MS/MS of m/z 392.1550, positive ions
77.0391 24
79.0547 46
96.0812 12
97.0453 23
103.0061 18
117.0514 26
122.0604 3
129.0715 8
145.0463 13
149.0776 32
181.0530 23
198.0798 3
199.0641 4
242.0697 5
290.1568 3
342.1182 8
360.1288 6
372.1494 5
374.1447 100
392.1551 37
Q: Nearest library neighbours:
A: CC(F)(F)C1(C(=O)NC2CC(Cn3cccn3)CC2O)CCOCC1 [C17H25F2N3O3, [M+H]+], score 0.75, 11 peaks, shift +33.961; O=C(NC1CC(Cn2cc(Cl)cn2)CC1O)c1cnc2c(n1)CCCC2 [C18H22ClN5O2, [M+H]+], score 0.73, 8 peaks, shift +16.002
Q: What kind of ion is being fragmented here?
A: [M+H]+
Q: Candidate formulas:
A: C17H24ClF2N3O3 (+0.8 ppm), C18H19F2N5O3 (+5.4 ppm), C18H31ClNO2PS (-6.2 ppm), C10H27ClFN9S2 (-6.7 ppm), C12H22ClF4N7O (-8.5 ppm); 111 CHNOPSFCl formulas within 10 ppm
Q: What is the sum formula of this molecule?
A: C17H24ClF2N3O3
Q: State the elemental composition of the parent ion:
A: C17H25ClF2N3O3+
Q: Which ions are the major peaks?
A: 374.1447 C17H23ClF2N3O2+; 149.0776 C7H11F2O+; 79.0547 C6H7+
Q: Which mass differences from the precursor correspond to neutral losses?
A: H2O (water) to 374.1447
Q: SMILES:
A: COC1(C(=O)NC2CC(Cn3cc(Cl)cn3)CC2O)CCC(F)(F)CC1
Q: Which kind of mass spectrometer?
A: Bruker timsTOF Pro 2
Q: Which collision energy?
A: stepped 20/40/60 eV
Q: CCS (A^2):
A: 192.1
